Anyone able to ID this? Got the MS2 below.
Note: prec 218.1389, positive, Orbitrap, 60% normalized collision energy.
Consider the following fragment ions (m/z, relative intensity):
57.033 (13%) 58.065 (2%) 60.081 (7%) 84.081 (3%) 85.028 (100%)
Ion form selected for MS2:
[M]+
Q: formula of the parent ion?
C10H20NO4+
Which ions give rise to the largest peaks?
85.028 C4H5O2+; 60.081 C3H10N+; 57.033 C3H5O+
Propose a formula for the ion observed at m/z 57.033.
C3H5O+
The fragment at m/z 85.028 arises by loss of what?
C6H15NO2
Which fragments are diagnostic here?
85.028 = acylcarnitine marker, 60.081 = protonated trimethylamine
Molecular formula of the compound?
C10H20NO4+
Assigned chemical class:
Fatty Acyls / Fatty acid esters
Natural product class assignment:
Fatty acids > Fatty esters > Fatty acyl carnitines
Structural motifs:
carboxylic acid, ester, quaternary ammonium
Structure, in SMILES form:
CCC(=O)OC(CC(=O)O)C[N+](C)(C)C
What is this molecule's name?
Propionyl-L-Carnitine
